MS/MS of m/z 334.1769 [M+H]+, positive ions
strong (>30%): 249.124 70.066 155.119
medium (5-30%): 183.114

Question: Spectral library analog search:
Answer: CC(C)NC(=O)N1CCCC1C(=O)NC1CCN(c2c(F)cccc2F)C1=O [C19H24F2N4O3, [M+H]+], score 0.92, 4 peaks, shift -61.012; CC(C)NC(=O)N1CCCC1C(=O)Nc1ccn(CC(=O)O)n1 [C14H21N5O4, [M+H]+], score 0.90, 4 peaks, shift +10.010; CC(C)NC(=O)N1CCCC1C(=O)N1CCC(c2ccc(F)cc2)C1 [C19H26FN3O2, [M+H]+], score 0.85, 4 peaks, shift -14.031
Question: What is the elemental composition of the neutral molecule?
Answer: C17H23N3O4
Question: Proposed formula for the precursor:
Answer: C17H24N3O4+
Question: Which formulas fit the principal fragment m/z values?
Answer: 249.124 C13H17N2O3+, 183.114 C9H15N2O2+, 155.119 C8H15N2O+, 70.066 C4H8N+
Question: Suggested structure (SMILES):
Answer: Cc1cc(NC(=O)C2CCCN2C(=O)NC(C)C)ccc1C(=O)O
Question: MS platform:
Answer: Bruker timsTOF Pro 2
Question: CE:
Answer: stepped 20/40/60 eV
Question: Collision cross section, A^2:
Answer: 189.3
